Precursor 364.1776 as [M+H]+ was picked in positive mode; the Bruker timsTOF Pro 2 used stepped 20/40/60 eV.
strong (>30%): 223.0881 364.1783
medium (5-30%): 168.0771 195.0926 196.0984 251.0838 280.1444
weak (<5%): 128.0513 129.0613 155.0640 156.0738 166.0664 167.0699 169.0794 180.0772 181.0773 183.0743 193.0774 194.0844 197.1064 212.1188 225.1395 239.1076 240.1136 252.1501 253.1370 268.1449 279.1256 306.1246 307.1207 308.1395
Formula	C20H21N5O2
Name	N-cyclopropyl-2-[3-(3-methyl-1,2,4-oxadiazol-5-yl)pyrrolidin-1-yl]quinoline-4-carboxamide
Smiles	Cc1noc(C2CCN(c3cc(C(=O)NC4CC4)c4ccccc4n3)C2)n1
